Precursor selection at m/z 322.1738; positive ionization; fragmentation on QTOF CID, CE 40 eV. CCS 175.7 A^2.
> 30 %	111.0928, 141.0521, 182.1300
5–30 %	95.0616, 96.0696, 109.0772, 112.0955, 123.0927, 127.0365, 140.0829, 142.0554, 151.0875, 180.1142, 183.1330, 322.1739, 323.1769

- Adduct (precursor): [M+H]+
- Which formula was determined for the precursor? C17H22F2N3O+
- Which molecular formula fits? C17H21F2N3O
- Top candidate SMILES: CC(C)c1nccn1CC(=O)N(C)C(C)c1ccc(F)c(F)c1
